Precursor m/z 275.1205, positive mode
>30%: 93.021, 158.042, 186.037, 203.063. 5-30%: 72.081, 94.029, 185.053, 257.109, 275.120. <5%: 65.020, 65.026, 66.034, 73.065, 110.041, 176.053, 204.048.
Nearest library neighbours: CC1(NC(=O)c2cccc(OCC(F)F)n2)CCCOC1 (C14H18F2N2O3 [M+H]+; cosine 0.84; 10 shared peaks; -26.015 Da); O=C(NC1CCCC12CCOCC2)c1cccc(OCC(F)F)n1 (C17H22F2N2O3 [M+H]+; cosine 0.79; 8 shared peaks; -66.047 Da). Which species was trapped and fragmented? [M+H]+. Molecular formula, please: C12H16F2N2O3. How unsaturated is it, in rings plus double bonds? 5. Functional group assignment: amide, alcohol, pyridine. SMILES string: CC(C)(CO)NC(=O)c1cccc(OCC(F)F)n1. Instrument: Bruker timsTOF Pro 2. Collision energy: 20/40/60 eV combined. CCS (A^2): 156.7.
